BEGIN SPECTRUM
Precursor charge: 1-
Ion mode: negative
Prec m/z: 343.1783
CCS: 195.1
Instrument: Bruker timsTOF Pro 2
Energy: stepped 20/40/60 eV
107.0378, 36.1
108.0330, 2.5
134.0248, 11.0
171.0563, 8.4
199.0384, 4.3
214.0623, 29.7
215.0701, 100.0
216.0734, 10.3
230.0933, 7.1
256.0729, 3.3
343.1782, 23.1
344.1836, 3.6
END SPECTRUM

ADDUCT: [M-H]-
FORMULA: C18H24N4O3
PRECURSOR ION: C18H23N4O3-
FRAGMENTS: 256.0729 C13H10N3O3-, 230.0933 C12H12N3O2-, 214.0623 C11H8N3O2-, 171.0563 C10H7N2O-, 134.0248 C7H4NO2-
SMILES: CC(C)C(C)NC(=O)COc1ccc(NC(=O)c2cnn(C)c2)cc1
NAME: 1-methyl-N-(4-{[(3-methylbutan-2-yl)carbamoyl]methoxy}phenyl)-1H-pyrazole-4-carboxamide
